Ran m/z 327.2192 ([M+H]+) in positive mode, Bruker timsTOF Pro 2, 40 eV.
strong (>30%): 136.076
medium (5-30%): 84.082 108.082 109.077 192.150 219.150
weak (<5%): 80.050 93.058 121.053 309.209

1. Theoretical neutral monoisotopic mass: 326.2107
2. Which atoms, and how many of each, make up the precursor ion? C19H27N4O+
3. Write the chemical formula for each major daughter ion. 192.150 C11H18N3+, 136.076 C8H10NO+, 108.082 C7H10N+
4. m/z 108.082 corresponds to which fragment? C7H10N+
5. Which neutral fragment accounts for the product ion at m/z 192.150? C8H9NO
6. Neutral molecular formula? C19H26N4O
7. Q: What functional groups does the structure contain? amide, pyridine, pyrrolidine
8. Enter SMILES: Cc1cccc(NCC2CCCN2C(=O)c2cc[nH]c2C(C)C)n1
